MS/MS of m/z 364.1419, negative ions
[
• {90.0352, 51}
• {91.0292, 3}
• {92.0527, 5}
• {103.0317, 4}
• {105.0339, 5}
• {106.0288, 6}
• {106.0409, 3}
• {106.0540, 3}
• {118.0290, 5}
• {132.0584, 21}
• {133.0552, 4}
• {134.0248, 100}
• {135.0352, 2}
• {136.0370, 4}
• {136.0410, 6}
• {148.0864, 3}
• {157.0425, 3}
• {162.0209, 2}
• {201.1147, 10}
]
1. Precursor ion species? [M-H]-
2. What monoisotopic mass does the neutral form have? 365.1488
3. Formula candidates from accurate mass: C19H19N5O3 (+1.1 ppm), C17H18F3N5O (+7.8 ppm), C16H29ClNO4P (-8.5 ppm); 72 CHNOPSFCl formulas within 10 ppm
4. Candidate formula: C19H19N5O3
5. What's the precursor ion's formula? C19H18N5O3-
6. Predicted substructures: amide; nitro; benzene ring; pyridine; piperidine
7. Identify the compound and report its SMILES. O=C(Cc1ccccc1[N+](=O)[O-])N1CCCC(c2nnc3ccccn23)C1
8. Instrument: Bruker timsTOF Pro 2
9. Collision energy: 40 eV
10. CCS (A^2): 184.6
